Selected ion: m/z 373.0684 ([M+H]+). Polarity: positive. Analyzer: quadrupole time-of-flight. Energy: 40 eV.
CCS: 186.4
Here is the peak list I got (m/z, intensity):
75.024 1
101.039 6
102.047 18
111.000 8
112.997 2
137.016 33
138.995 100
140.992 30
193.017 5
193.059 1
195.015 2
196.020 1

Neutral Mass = 372.0601
Formula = C15H12ClF3N4O2
Rdbe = 10
Groups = alcohol; benzene ring; pyrazole; trifluoromethyl; aryl chloride
Smiles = OCCc1cn(Cc2nnc(-c3cccc(Cl)c3)o2)nc1C(F)(F)F
